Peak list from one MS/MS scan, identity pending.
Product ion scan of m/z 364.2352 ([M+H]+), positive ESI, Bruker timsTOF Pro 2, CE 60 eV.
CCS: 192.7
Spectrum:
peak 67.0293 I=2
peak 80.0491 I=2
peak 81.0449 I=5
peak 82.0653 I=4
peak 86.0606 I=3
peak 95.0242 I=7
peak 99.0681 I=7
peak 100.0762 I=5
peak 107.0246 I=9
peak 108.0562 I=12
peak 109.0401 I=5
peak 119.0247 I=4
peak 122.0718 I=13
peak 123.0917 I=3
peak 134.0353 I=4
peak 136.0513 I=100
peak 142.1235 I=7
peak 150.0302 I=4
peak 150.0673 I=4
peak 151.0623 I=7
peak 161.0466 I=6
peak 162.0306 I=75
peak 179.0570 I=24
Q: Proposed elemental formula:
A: C18H29N5O3
Q: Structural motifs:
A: tertiary amine; morpholine; imidazole; pyrimidine
Q: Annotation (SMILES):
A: CCCCn1c(=O)[nH]c(=O)c2c1nc(CN1CCOC(C(C)C)C1)n2C
